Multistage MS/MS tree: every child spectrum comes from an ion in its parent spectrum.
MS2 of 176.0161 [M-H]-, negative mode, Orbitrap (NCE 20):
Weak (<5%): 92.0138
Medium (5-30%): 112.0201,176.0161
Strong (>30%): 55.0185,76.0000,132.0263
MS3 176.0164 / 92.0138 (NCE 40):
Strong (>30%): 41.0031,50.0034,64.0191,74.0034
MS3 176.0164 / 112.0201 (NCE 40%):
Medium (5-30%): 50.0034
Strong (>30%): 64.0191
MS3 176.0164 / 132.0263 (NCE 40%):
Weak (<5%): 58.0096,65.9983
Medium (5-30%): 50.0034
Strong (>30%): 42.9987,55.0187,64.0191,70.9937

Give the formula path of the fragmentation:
C6H4F2NO3-, minus CH2F2O2 gives C5H2NO-
C6H4F2NO3-, minus CHFO2 gives C5H3FNO-
C6H4F2NO3-, minus CO2 gives C5H4F2NO-
Which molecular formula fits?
C6H5F2NO3
Identify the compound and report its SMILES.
O=C(O)Cc1coc(C(F)F)n1
